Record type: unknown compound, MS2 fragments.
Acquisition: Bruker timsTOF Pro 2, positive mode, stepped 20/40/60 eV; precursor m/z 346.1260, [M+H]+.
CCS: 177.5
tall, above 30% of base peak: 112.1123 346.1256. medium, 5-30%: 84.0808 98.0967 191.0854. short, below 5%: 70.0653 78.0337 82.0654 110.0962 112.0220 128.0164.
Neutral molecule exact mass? 345.1181
Proposed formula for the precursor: C14H24N3O3S2+
Write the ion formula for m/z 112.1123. C7H14N+
Diagnostic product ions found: 70.0653 = pyrrolinium (proline/pyrrolidine immonium)
Provide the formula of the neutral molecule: C14H23N3O3S2
Output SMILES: CCN1CCCC1CNS(=O)(=O)c1ccc(CNC(C)=O)s1
